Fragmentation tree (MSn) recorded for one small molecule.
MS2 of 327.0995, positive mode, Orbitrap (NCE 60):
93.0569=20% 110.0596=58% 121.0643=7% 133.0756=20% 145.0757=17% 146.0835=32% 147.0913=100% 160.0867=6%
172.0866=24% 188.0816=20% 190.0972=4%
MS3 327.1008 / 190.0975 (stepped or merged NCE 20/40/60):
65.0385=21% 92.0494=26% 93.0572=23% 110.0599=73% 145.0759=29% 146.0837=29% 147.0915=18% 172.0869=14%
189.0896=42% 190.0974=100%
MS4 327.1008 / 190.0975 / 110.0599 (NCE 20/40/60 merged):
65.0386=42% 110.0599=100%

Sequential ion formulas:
C17H16ClN4O+, minus C7H4ClN gives C10H12N3O+
1. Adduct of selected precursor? [M+H]+
2. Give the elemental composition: C17H15ClN4O
3. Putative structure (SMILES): Cc1ccn2c(C(=O)NN=Cc3ccc(Cl)cc3)c(C)nc2c1
